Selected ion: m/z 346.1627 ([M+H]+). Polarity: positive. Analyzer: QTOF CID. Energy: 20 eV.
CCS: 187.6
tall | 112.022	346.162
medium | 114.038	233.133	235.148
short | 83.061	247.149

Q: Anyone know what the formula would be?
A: C15H27N3O2S2
Q: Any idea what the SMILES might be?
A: Cc1ncc(CN2CCN(S(=O)(=O)CCC(C)(C)C)CC2)s1
